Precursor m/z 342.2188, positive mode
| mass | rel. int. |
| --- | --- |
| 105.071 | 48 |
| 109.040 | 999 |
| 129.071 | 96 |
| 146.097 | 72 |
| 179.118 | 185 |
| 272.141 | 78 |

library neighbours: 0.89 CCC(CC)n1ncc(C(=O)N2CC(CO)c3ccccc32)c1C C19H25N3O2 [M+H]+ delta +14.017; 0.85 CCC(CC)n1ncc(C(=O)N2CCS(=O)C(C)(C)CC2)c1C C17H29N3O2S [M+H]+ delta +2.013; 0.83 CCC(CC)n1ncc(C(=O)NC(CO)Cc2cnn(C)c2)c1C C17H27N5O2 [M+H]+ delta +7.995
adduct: [M+H]+
formula: C20H27N3O2
smiles: CCC(CC)n1ncc(C(=O)N2CC(O)CC2c2ccccc2)c1C
instrument: Bruker timsTOF Pro 2
collision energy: 40 eV
ccs: 264.4
